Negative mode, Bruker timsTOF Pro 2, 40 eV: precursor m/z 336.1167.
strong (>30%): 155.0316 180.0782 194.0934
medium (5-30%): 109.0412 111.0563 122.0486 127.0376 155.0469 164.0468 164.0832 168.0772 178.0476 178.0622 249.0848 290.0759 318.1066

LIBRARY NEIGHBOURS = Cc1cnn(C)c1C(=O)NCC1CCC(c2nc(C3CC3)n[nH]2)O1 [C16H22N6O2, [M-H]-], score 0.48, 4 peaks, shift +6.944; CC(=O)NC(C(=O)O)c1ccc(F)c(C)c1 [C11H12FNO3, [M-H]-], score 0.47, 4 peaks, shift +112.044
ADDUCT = [M-H]-
CANDIDATE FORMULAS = C16H17F2N3O3 (+0.5 ppm), C17H21FNO3P (-1.0 ppm), C8H18F3N5O6 (+9.1 ppm); 60 CHNOPSFCl formulas within 10 ppm
FORMULA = C16H17F2N3O3
FRAGMENTS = 194.0934 C9H12N3O2-, 180.0782 C8H10N3O2-, 155.0316 C8H5F2O-
SMILES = COCc1nc(O)cc(N2CCOC(c3ccc(F)c(F)c3)C2)n1
